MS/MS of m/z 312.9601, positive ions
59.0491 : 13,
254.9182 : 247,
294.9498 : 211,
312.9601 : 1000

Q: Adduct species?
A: [M+H]+
Q: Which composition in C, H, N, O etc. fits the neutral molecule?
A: C8H10ClIN2O
Q: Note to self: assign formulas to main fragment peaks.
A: 294.9498 C8H9ClIN2+, 254.9182 C5H5ClIN2+
Q: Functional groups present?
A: alcohol, pyridine, aryl chloride
Q: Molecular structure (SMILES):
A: CC(CO)Nc1cc(I)c(Cl)cn1
Q: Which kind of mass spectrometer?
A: Orbitrap ID-X
Q: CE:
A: 20% (normalized)
